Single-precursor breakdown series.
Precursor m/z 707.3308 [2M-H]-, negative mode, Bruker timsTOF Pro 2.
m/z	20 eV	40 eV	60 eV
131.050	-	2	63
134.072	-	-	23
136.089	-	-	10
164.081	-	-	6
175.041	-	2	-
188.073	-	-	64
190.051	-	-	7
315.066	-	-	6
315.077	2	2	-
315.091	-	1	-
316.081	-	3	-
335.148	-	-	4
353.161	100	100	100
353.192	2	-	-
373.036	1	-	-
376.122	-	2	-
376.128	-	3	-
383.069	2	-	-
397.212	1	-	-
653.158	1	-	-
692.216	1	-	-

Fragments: 353.161 C19H21N4O3-, 188.073 C11H10NO2-, 136.089 C7H10N3-, 134.072 C7H8N3-, 131.050 C9H7O-
Formula: C19H22N4O3
Smiles: Cc1n[nH]c(C2CCOC2CN(C)C(=O)c2oc3ccccc3c2C)n1
